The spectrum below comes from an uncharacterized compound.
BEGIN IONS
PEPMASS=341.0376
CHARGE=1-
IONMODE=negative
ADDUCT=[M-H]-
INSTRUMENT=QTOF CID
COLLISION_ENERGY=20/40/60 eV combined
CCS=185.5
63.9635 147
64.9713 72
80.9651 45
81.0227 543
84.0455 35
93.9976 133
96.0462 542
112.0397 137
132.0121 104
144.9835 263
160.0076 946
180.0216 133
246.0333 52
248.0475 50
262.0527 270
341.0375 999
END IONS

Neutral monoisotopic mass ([M-H]-): 341.0376 + 1.0073 = 342.0449 Da
Elemental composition C14H15ClN2O4S (+2.3 ppm, RDBE 8), picked from 133 formulas within 10 ppm.
Key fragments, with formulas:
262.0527 C13H12NO3S-, loss of CH2ClNO
246.0333 C13H9ClNO2-, loss of CH5NO2S
180.0216 C9H7ClNO-, loss of C5H7NO3S
160.0076 C5H6NO3S-, loss of C9H8ClNO
132.0121 C4H6NO2S-, loss of C10H8ClNO2
112.0397 C5H6NO2-, loss of C9H8ClNO2S
93.9976 CH4NO2S-, loss of C13H10ClNO2
64.9713 HO2S-, loss of C14H13ClN2O2
63.9635 O2S-, loss of C14H14ClN2O2
Structural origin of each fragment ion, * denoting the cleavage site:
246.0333 *c1ccc(C(=O)NC(C)c2ccc(Cl)cc2)o1
180.0216 *C(=O)NC(C)c1ccc(Cl)cc1
160.0076 *c1ccc(S(=O)(=O)NC)o1
112.0397 *NC(=O)c1ccc(*)o1
We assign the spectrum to N-[1-(4-chlorophenyl)ethyl]-5-(methylsulfamoyl)furan-2-carboxamide, formula C14H15ClN2O4S, SMILES CNS(=O)(=O)c1ccc(C(=O)NC(C)c2ccc(Cl)cc2)o1.
